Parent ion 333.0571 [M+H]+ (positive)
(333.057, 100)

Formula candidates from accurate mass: C15H13ClN4OS (-0.1 ppm), C10H18FO7PS (+1.0 ppm), C12H11ClF2N4O3 (+3.2 ppm), C12H14ClFN4O2S (-3.6 ppm), C12H10F6O4 (+4.5 ppm); 48 CHNOPSFCl formulas within 5 ppm. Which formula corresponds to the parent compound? C15H13ClN4OS. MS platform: Orbitrap ID-X. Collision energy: NCE 20%.
